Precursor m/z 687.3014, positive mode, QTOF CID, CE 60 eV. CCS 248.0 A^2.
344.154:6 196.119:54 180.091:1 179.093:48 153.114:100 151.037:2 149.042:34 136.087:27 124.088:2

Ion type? [2M+H]+
What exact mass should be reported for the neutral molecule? 343.1467
State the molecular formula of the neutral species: C17H21N5OS
Exercise: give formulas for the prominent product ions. 196.119 C8H14N5O+; 179.093 C8H11N4O+; 153.114 C7H13N4+
Anyone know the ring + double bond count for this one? 10
Q: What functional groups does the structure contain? urea, thioether, benzene ring
Putative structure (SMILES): O=C(NCc1nnc2n1CCCC2)NC1CCSc2ccccc21
Known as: 1-(3,4-dihydro-2H-1-benzothiopyran-4-yl)-3-({5H,6H,7H,8H-[1,2,4]triazolo[4,3-a]pyridin-3-yl}methyl)urea
